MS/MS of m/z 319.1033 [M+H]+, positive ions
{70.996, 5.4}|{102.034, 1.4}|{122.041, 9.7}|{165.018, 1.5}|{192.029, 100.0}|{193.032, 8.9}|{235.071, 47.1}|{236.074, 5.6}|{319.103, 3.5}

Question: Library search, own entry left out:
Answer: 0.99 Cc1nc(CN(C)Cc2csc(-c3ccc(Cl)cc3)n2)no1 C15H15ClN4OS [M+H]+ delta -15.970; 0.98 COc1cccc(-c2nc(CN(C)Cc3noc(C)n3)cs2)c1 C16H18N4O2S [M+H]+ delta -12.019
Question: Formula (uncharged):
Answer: C15H15FN4OS
Question: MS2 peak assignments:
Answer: 235.071 C12H12FN2S+, 192.029 C10H7FNS+
Question: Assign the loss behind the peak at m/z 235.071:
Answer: C3H4N2O
Question: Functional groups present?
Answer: tertiary amine, benzene ring, thiazole, aryl fluoride
Question: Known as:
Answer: {[2-(2-fluorophenyl)-1,3-thiazol-4-yl]methyl}(methyl)[(5-methyl-1,2,4-oxadiazol-3-yl)methyl]amine
Question: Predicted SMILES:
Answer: Cc1nc(CN(C)Cc2csc(-c3ccccc3F)n2)no1
Question: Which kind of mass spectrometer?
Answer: Bruker timsTOF Pro 2
Question: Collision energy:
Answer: 20/40/60 eV combined
